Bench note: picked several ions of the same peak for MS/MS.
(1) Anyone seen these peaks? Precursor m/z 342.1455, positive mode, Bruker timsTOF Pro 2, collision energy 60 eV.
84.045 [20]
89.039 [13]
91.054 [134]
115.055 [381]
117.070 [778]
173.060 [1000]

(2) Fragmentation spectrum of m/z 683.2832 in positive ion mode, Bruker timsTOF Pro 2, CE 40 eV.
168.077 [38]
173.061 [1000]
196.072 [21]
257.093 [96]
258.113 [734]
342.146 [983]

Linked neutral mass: 341.1382 from 342.1455 as [M+H]+, 341.1380 from 683.2832 as [2M+H]+
Formula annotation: C18H19N3O4
Can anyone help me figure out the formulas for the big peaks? from the [2M+H]+ precursor, 342.146 C18H20N3O4+; 258.113 C15H16NO3+; 173.061 C11H9O2+; 168.077 C7H10N3O2+
Any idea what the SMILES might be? Cc1nnc(C2COCCN2C(=O)c2cc3cc(C)c(C)cc3o2)o1
State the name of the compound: 4-(5,6-dimethyl-1-benzofuran-2-carbonyl)-3-(5-methyl-1,3,4-oxadiazol-2-yl)morpholine
